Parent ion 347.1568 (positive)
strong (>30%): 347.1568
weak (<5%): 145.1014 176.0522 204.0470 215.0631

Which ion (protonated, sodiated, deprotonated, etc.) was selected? [M+H]+
Formulas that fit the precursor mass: C19H20F2N2O2 (+0.7 ppm), C12H20F2N8S (-1.3 ppm), C14H18N8O3 (-1.9 ppm), C13H26Cl2F2N4 (-2.1 ppm), C18H25ClF2O2 (-4.6 ppm); 33 CHNOPSFCl formulas within 5 ppm
Neutral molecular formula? C19H20F2N2O2
What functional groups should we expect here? amide, benzene ring, pyridine, pyrrolidine
Tentative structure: O=C(c1cc(OCC(F)F)ccn1)N1CCC(Cc2ccccc2)C1
Instrument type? Orbitrap ID-X
Which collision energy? 20% (normalized)
